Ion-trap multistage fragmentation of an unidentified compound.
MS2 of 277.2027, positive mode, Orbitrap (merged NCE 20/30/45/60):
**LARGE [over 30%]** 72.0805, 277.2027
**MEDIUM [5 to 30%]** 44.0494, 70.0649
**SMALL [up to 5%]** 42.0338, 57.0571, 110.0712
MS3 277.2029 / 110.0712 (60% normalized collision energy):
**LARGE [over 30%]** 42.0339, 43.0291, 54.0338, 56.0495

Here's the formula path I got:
C15H25N4O+, minus C10H17NO gives C5H8N3+
- Identify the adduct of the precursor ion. [M+H]+
- State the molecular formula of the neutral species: C15H24N4O
- Structure, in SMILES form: C1CCC2(C1)CC2C(=O)Nc1ccn(CCN(C)C)n1
